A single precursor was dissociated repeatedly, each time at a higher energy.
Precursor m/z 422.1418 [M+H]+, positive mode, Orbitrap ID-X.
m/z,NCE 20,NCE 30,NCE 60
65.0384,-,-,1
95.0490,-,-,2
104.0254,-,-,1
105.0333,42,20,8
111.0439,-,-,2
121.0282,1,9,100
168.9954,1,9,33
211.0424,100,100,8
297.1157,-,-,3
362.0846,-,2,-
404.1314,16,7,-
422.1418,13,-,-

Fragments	404.1314 C24H22NO3S+, 211.0424 C10H11O3S+, 168.9954 C7H5O3S+, 105.0333 C7H5O+
Formula	C24H23NO4S
Smiles	Cc1ccc(NC(=O)c2ccc(S(=O)(=O)C(C)C)cc2)c(C(=O)c2ccccc2)c1
